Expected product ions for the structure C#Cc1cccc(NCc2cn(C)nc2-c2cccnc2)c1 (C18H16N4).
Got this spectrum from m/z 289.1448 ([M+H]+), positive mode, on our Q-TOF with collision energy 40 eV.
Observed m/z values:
strong (>30%): 172.0876 131.0610
medium (5-30%): 158.0716 157.0643 155.0609 145.0766 143.0609 105.0449
weak (<5%): 171.0803 160.0874 142.0531 118.0653 117.0576 116.0498 79.0416 68.0495
Collision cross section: 169.0
